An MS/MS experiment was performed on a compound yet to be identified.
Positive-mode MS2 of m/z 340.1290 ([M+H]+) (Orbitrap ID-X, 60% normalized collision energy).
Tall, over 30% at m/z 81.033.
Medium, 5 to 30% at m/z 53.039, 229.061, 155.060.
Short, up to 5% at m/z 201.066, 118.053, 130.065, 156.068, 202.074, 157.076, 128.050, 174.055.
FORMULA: C18H17N3O4
RDBE: 12
GROUPS: carboxylic acid; amide; benzene ring; furan; pyrazole
SMILES: O=C(c1ccc(-n2ncc(C(=O)O)c2C)cc1)N(C)Cc1ccoc1
